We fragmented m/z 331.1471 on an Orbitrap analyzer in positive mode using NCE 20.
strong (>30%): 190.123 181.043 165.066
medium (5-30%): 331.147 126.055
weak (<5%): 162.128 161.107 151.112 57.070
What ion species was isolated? [M+H]+. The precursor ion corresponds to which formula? C18H23N2O2S+. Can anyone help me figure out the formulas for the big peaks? 181.043 C8H9N2OS+, 151.112 C10H15O+. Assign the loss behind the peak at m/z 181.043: C10H14O. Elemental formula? C18H22N2O2S. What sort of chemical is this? Benzenoids > Benzene and substituted derivatives > Phenylpropanes. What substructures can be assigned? methoxy; benzene ring; pyridine. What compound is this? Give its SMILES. COc1cccc(N(C)C(=S)Oc2cccc(C(C)(C)C)c2)n1. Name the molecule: Pyributicarb.
